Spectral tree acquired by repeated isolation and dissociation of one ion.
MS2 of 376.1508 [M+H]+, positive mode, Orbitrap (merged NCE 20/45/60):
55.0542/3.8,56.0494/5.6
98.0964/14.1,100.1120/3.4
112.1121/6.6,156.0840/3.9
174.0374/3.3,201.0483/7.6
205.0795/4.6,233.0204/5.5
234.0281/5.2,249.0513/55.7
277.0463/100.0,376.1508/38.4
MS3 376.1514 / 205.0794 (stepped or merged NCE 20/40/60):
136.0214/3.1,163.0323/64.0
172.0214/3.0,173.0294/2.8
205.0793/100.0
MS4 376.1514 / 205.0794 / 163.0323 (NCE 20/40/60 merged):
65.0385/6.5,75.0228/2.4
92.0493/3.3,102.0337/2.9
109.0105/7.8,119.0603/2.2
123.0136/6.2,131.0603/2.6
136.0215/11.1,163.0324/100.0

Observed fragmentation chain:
C19H26N3OS2+, minus C8H13NOS gives C11H13N2S+, minus C3H6 gives C8H7N2S+
FORMULA: C19H25N3OS2
SMILES: n1cnc2sc3c(c2c1SCC(=O)N1CCC(C)CC1)CCC(C)C3
